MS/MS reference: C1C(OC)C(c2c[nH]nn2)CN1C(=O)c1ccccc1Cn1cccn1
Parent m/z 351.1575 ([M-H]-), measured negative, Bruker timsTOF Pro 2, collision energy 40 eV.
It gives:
Major [above 30% of base peak]	67.030 [C3H3N2-]	319.133 [C17H15N6O-]
Moderate [5-30%]	80.050 [C5H6N-]	106.041 [C5H4N3-]	107.062 [C6H7N2-]	118.041 [C6H4N3-]	123.044	132.046 [C8H6NO-]	135.068 [C6H7N4-]	182.061 [C12H8NO-]	209.072 [C13H9N2O-]	251.094 [C14H11N4O-]
Ion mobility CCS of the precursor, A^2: 183.3
